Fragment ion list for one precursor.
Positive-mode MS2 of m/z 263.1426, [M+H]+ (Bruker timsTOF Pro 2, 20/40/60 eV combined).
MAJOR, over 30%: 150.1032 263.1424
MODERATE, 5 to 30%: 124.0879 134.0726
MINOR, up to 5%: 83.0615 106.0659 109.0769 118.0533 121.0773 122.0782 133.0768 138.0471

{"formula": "C12H15FN6", "smiles": "Cc1nn(C)c2c1CC(Nc1cc(F)ncn1)CN2", "name": "N-{1,3-dimethyl-1H,4H,5H,6H,7H-pyrazolo[3,4-b]pyridin-5-yl}-6-fluoropyrimidin-4-amine"}
